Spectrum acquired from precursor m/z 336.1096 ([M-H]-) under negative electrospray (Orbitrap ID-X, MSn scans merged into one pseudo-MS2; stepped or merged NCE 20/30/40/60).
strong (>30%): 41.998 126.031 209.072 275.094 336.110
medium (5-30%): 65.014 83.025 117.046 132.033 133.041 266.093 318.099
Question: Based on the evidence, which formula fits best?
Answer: C17H15N5O3
Question: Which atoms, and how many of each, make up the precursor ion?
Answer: C17H14N5O3-
Question: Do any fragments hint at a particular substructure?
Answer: 41.998 = cyanate
Question: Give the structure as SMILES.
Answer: Nc1c(C(=O)Nc2ccccc2Nc2ccccc2)[nH]c(=O)[nH]c1=O
